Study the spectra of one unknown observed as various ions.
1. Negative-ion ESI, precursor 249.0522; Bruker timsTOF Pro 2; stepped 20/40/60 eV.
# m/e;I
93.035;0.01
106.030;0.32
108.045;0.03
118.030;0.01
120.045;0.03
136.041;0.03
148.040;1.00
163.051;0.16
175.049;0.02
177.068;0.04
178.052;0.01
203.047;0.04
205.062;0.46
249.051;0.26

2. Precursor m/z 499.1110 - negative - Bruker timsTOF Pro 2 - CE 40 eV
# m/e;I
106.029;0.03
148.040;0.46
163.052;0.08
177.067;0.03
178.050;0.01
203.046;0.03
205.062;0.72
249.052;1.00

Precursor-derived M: 250.0595 from 249.0522 as [M-H]-, 250.0591 from 499.1110 as [2M-H]-.
- Suggest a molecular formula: C11H10N2O5
- Note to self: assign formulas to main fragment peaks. from the [M-H]- precursor, 205.062 C10H9N2O3-; 177.068 C9H9N2O2-; 163.051 C8H7N2O2-; 148.040 C8H6NO2-; 106.030 C6H4NO-
- Connectivity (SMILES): C(NC(=O)c1ccc2c(c1)NC(=O)CO2)C(=O)O
